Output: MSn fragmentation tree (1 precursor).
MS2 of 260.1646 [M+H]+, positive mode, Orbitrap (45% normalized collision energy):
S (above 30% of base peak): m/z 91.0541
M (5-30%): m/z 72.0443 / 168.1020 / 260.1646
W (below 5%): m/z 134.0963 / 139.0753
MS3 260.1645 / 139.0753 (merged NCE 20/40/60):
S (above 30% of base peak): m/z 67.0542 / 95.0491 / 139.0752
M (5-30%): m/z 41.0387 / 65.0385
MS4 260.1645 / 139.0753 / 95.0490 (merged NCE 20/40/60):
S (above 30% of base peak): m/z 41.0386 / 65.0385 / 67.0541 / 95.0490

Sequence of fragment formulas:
C16H22NO2+, minus C8H11N gives C8H11O2+, minus C2H4O gives C6H7O+
formula	C16H21NO2
smiles	C1COC2(O1)C1CCC2CN(Cc2ccccc2)C1
